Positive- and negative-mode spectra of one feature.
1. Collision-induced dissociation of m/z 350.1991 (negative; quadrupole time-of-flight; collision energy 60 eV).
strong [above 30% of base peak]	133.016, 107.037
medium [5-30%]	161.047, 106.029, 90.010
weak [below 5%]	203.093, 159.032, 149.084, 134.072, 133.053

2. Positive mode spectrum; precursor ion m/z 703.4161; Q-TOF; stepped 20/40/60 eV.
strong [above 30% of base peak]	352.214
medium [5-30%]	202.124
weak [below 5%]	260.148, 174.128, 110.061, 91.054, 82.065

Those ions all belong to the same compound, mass 351.2064 from 350.1991 as [M-H]-; 351.2044 from 703.4161 as [2M+H]+.
formula: C20H25N5O
fragments: from the [M-H]- precursor, 161.047 C7H5N4O-; 133.016 C5HN4O-; 107.037 C4H3N4-; 106.029 C6H4NO-; 90.010 C4N3-
smiles: CC(C)n1cc(C#N)c(NC(=O)C2CCCN(Cc3ccccc3)C2)n1
name: 1-benzyl-N-[4-cyano-1-(propan-2-yl)-1H-pyrazol-3-yl]piperidine-3-carboxamide
